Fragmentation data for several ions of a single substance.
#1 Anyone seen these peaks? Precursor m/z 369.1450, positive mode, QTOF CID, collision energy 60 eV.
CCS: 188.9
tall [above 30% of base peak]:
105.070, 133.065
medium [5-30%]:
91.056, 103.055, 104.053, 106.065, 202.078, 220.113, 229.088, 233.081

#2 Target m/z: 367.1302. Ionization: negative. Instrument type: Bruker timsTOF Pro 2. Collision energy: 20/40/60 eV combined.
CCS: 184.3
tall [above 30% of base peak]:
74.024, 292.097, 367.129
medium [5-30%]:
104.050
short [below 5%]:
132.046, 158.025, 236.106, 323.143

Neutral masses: 368.1377 from 369.1450 as [M+H]+; 368.1375 from 367.1302 as [M-H]-.
- Molecular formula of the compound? C20H20N2O5
- Which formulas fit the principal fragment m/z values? from the [M-H]- precursor, 292.097 C18H14NO3-; 132.046 C8H6NO-; 104.050 C7H6N-; 74.024 C2H4NO2-
- Translate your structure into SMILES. N(CC(=O)O)C(=O)Cc1ccc(NC(=O)C2OCCc3ccccc32)cc1
- What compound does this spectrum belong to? 2-{2-[4-(3,4-dihydro-1H-2-benzopyran-1-amido)phenyl]acetamido}acetic acid
